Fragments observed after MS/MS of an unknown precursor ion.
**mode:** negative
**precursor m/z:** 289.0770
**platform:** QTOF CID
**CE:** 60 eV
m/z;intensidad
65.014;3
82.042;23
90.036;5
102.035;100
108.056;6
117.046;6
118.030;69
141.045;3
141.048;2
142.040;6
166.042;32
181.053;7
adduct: [M-H]-
formula: C13H14N4O2S
smiles: CC(C)n1nccc1NS(=O)(=O)c1ccc(C#N)cc1
